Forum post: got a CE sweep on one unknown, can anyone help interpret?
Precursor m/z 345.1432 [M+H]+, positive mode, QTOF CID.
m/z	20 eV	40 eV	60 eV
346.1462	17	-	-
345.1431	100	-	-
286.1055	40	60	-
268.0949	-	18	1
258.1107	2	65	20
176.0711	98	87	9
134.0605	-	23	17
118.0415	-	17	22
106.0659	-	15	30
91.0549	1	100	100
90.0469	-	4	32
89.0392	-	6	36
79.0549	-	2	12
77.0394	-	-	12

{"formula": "C16H19F3N2O3", "smiles": "CC(=O)NCc1ccc(C(=O)N2CCCC(O)(C(F)(F)F)C2)cc1"}
